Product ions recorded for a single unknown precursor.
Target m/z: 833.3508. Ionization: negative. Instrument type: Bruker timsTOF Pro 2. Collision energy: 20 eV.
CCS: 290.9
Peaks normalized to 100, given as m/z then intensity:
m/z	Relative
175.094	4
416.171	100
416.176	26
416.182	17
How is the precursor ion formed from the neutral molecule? [2M-H]-
Proposed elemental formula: C21H22F3N5O
Structure, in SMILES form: Cc1nn(C)c(C)c1-c1cc(C(=O)NC2CC(c3cccc(C(F)(F)F)c3)C2)[nH]n1
